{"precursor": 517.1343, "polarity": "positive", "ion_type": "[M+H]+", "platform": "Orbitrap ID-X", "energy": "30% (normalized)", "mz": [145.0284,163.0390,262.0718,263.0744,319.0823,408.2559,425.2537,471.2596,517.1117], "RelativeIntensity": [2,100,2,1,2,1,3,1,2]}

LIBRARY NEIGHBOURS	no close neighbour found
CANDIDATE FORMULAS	C25H24O12 (+0.5 ppm), C16H33ClO14S (-1.8 ppm), C15H24F3N8O5PS (-1.9 ppm); 286 CHNOPSFCl formulas within 5 ppm
FORMULA	C25H24O12
FRAGMENTS	163.0390 C9H7O3+
